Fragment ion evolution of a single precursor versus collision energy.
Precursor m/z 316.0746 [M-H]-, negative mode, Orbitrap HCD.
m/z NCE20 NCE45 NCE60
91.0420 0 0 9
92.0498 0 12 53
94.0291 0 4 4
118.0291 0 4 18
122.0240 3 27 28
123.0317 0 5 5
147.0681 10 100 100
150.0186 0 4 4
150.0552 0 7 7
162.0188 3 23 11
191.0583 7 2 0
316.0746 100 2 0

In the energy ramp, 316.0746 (C17H15ClNO3-) starts as the base peak and 147.0681 (C9H9NO-) ends as it.
{"fragments": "162.0188 C8H4NO3-, 147.0681 C9H9NO-, 118.0291 C7H4NO-, 92.0498 C6H6N-", "formula": "C17H16ClNO3", "smiles": "CCC(=O)Nc1ccc(C(=O)OCc2ccccc2Cl)cc1"}
